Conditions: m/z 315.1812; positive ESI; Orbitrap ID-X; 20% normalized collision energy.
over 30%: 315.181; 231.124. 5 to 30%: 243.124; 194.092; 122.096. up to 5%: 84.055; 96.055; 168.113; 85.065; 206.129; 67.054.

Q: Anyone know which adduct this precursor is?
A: [M+H]+
Q: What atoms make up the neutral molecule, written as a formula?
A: C17H22N4O2
Q: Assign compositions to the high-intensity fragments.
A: 243.124 C13H15N4O+; 231.124 C12H15N4O+; 194.092 C9H12N3O2+; 122.096 C8H12N+
Q: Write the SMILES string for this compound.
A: Cc1ccc(NC(=O)Nc2cnn(C3CCOCC3)c2)cc1C
